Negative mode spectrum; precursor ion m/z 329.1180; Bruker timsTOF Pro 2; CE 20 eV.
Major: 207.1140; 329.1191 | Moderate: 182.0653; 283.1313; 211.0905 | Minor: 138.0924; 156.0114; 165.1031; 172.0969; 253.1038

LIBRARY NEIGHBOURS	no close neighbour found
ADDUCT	[M-H]-
NEUTRAL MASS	330.1249
FORMULA	C14H22N2O5S
PRECURSOR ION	C14H21N2O5S-
RDBE	5
GROUPS	carboxylic acid; amide; methoxy; thioether; piperidine
SMILES	COCC1(C(=O)O)CCN(C(=O)C2CSCN2C(C)=O)CC1
